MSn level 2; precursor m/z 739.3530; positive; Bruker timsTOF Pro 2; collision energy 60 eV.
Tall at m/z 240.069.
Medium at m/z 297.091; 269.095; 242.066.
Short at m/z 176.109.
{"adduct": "[2M+H]+", "formula": "C17H27N3O4S", "smiles": "CCN(CC)S(=O)(=O)c1ccc(C(=O)N(CC(N)=O)C(C)(C)C)cc1"}
